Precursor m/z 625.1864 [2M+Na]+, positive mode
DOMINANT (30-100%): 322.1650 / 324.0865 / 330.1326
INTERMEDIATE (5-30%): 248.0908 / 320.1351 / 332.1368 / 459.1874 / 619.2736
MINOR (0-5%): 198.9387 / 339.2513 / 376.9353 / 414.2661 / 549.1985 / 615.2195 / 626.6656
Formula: C13H19NO5S
Smiles: Cc1cc(S(=O)(=O)N2CCOCC23CCOC3)c(C)o1
Instrument: Bruker timsTOF Pro 2
Collision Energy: 20 eV
Ccs: 234.4
